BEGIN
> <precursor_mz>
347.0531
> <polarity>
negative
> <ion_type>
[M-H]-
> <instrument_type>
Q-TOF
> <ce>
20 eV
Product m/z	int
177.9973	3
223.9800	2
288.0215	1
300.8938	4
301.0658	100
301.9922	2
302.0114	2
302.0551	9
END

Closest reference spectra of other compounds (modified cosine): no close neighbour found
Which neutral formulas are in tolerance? C16H16N2O3S2 (+0.4 ppm), C17H9FN6S (+3.0 ppm), C12H15F2N4O2PS (-5.1 ppm), C11H20Cl2FN2O3P (+8.9 ppm); 122 CHNOPSFCl formulas within 10 ppm
Best-fit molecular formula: C16H16N2O3S2
Fragment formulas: 302.0551 C15H14N2OS2-, 301.0658 C15H13N2O3S-
Write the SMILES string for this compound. COc1ccc(NC(=O)C2CSCN2C(=O)c2ccsc2)cc1
